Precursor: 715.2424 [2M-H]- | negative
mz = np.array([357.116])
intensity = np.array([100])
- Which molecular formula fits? C18H16F2N4O2
- Main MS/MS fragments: 357.116 C18H15F2N4O2-
- Instrument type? Bruker timsTOF Pro 2
- CE: 40 eV
- Collision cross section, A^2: 260.6
